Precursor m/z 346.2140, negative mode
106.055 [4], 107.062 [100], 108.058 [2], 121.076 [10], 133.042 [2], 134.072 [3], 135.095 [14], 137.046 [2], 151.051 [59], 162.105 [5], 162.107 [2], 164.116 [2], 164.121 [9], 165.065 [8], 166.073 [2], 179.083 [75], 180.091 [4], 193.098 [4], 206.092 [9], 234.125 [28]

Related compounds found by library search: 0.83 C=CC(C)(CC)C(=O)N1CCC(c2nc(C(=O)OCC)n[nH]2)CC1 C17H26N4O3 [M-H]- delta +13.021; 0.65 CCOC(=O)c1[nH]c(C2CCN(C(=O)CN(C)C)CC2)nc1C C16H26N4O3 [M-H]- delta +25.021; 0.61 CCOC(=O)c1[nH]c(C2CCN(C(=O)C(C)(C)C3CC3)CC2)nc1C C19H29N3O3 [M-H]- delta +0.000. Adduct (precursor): [M-H]-. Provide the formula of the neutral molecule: C19H29N3O3. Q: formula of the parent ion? C19H28N3O3-. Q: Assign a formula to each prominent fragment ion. 234.125 C12H16N3O2-; 179.083 C9H11N2O2-; 151.051 C7H7N2O2-; 135.095 C8H11N2-; 107.062 C6H7N2-. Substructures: ester, amide, piperidine, imidazole. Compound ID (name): ethyl 4-methyl-2-[1-(2,2,3-trimethylbut-3-enoyl)piperidin-4-yl]-1H-imidazole-5-carboxylate. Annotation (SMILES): C=C(C)C(C)(C)C(=O)N1CCC(c2nc(C)c(C(=O)OCC)[nH]2)CC1. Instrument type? Bruker timsTOF Pro 2. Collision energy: 60 eV. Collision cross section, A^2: 195.5.
